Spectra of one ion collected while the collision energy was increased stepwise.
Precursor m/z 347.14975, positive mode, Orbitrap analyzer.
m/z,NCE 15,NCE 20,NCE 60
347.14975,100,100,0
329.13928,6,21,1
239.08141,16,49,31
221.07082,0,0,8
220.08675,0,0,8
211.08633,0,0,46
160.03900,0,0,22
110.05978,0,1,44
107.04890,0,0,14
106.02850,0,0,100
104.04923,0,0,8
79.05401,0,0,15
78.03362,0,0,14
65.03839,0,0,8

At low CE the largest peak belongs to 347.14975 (C20H19N4O2+); by high CE, 106.02850 (C6H4NO+) is largest.
- Which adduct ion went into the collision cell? [M+H]+
- Key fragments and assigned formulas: 329.13928 C20H17N4O+; 239.08141 C14H11N2O2+; 211.08633 C13H11N2O+; 160.03900 C9H6NO2+; 106.02850 C6H4NO+; 78.03362 C5H4N+
- Composition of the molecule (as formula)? C20H18N4O2
- Which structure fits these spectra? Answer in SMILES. Cc1ccnc(NC(=O)c2cccc(NC(=O)c3cccnc3)c2C)c1
